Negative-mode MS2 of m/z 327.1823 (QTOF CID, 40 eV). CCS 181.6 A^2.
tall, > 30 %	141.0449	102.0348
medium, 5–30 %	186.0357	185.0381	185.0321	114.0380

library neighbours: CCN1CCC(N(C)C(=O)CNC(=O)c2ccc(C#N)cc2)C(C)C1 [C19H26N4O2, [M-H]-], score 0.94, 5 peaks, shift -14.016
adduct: [M-H]-
formula: C18H24N4O2
groups: amide, tertiary amine, nitrile, benzene ring, piperidine
smiles: CCN1CCC(N(C)C(=O)CNC(=O)c2ccc(C#N)cc2)CC1
name: 2-[(4-cyanophenyl)formamido]-N-(1-ethylpiperidin-4-yl)-N-methylacetamide
